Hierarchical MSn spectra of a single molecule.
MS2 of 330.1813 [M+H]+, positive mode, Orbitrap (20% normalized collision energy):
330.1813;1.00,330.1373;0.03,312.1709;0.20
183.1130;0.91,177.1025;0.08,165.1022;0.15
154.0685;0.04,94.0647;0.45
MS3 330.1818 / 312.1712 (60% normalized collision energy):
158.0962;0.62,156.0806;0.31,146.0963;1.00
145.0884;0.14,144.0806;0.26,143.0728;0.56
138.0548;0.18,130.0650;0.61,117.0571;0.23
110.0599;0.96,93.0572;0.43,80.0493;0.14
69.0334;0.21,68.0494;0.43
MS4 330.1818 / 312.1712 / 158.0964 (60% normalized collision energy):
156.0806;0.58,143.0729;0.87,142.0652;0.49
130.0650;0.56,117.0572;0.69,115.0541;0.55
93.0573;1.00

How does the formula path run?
C18H24N3O3+, minus H2O gives C18H22N3O2+, minus C7H10N2O2 gives C11H12N+
Formula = C18H23N3O3
Smiles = n1ccc(CC2(O)CCN(C(=O)Cc3c(C)noc3C)CC2)cc1
